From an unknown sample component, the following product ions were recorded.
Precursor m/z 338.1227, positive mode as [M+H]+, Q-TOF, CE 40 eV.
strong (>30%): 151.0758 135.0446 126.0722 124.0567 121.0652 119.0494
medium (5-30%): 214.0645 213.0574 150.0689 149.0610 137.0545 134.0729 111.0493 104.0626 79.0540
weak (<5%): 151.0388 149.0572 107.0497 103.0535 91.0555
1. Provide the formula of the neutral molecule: C17H20FNO3S
2. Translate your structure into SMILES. COc1cc(C(C)Nc2ccc(C)c(F)c2)ccc1S(C)(=O)=O
3. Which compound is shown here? 3-fluoro-N-[1-(4-methanesulfonyl-3-methoxyphenyl)ethyl]-4-methylaniline
